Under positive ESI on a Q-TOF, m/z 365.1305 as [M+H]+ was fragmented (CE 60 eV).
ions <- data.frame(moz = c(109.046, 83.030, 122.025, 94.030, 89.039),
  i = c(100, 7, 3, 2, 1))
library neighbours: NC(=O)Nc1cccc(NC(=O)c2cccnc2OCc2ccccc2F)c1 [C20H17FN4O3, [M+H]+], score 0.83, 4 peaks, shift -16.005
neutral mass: 364.1223
formula: C21H17FN2O3
fragments: 109.046 C7H6F+
diagnostic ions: 109.046 = fluorobenzyl
smiles: O=C(Nc1ccc2c(c1)COC2)c1cccnc1OCc1ccccc1F
name: N-(1,3-dihydro-2-benzofuran-5-yl)-2-[(2-fluorophenyl)methoxy]pyridine-3-carboxamide
